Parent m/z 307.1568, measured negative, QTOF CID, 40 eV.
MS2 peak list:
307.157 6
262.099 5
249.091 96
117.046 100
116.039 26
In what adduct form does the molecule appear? [M-H]-
exact_mass_neutral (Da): 308.1637
Which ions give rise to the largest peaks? 249.091 C15H11N3O-; 117.046 C7H5N2-; 116.039 C7H4N2-
What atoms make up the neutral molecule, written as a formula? C18H20N4O
Which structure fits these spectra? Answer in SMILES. CN(C)CCc1ccc(NC(=O)c2cccc3cn[nH]c23)cc1
